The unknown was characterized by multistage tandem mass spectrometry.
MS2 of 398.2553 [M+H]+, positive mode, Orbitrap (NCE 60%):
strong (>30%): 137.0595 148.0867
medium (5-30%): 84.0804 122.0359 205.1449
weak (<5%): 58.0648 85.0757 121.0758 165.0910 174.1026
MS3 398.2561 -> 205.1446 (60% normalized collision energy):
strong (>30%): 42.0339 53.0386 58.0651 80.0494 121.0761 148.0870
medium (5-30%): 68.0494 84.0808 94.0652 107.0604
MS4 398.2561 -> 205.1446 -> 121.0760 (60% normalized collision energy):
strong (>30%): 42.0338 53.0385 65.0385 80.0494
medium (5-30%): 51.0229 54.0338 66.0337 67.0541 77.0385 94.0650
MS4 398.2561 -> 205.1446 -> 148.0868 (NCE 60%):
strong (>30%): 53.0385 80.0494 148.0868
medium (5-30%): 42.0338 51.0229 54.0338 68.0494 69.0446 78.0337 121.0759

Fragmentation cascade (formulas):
C22H32N5O2+ -(C11H15NO2)-> C11H17N4+ -(C4H8N2)-> C7H9N2+
C22H32N5O2+ -(C11H15NO2)-> C11H17N4+ -(C3H7N)-> C8H10N3+
Formula: C22H31N5O2
Class: Piperazines
Smiles: CCOc1ccc(CN2CCc3nc(N4CCN(C)CC4)ncc3C2)cc1OC
Name: 1-{6-[(4-ETHOXY-3-METHOXYPHENYL)METHYL]-5H,6H,7H,8H-PYRIDO[4,3-D]PYRIMIDIN-2-YL}-4-METHYLPIPERAZINE
